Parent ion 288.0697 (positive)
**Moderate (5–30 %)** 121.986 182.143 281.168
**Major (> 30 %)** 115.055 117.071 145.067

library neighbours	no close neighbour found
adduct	[M+H]+
formula	C15H13NO3S
precursor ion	C15H14NO3S+
fragments	117.071 C9H9+, 115.055 C9H7+
smiles	O=C(Nc1sccc1C(=O)O)c1ccc2c(c1)CCC2
instrument	Bruker timsTOF Pro 2
collision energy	stepped 20/40/60 eV
ccs	237.0
